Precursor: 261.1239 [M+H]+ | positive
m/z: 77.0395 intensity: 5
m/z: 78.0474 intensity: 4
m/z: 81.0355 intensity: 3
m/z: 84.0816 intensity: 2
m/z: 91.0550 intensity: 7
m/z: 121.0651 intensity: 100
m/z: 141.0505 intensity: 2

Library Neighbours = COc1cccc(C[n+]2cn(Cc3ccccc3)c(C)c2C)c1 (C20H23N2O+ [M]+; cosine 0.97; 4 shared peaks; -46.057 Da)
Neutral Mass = 260.1161
Formula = C14H16N2O3
Precursor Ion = C14H17N2O3+
Diagnostic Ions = 121.0651 = methoxybenzyl, 91.0550 = benzyl/tropylium, 77.0395 = phenyl
Rdbe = 8
Groups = methoxy; urea; benzene ring; furan
Smiles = COc1ccc(CNC(=O)NCc2ccco2)cc1
Name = 3-[(furan-2-yl)methyl]-1-[(4-methoxyphenyl)methyl]urea
Instrument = Bruker timsTOF Pro 2
Collision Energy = 40 eV
Ccs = 233.2
